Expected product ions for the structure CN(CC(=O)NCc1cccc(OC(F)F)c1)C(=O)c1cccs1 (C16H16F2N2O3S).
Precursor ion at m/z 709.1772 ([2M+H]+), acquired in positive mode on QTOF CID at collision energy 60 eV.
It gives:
30-100%: 110.9900 [C5H3OS+]; 154.0313; 182.0279
0-5%: 109.0441 [C7H6F+]; 112.9855
